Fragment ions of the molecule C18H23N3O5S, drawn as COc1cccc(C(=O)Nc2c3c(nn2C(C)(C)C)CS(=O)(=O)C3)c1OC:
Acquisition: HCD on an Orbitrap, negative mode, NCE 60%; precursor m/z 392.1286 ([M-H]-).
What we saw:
41.9980:309[CNO-] 52.0187:316 79.0295:256 97.0765:226 106.0405:694 107.0245:490 134.0353:388 198.0427:935 211.0379:222 213.0663:368 224.0458:268[C12H6N3O2-] 225.0535:999 226.0615:524[C12H8N3O2-] 238.0612:170[C13H8N3O2-] 240.0771:407[C13H10N3O2-] 241.0501:183
